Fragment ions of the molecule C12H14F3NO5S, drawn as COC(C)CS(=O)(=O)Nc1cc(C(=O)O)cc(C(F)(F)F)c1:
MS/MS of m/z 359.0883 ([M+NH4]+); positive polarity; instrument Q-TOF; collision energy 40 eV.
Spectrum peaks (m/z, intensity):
78.986; 10% CH3O2S+
121.064; 4%
140.031; 6% C7H4F2N+
149.061; 3%
150.091; 5%
160.037; 81% C7H5F3N+
188.032; 100% C8H5F3NO+
206.044; 26%
Collision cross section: 178.0
